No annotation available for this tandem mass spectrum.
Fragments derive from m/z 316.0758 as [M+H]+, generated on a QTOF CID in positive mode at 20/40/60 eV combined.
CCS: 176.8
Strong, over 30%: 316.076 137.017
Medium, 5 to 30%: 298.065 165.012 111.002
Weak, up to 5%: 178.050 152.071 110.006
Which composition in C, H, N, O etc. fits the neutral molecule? C15H13N3O3S. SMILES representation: O=C(Cc1cn2ccsc2n1)Nc1ccc2c(c1)OCCO2.
